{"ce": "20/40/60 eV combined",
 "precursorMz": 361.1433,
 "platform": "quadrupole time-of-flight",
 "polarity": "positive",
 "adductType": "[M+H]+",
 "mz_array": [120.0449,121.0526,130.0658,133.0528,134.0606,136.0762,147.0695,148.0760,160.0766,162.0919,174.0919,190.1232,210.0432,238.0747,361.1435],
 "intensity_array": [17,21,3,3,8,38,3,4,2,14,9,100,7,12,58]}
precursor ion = C18H22ClN4O2+
formula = C18H21ClN4O2
rdbe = 10
groups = amide; methoxy; aniline nitrogen; benzene ring; pyridine; piperidine; aryl chloride
smiles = COc1ccccc1N1CCC(Nc2ncc(C(N)=O)cc2Cl)CC1
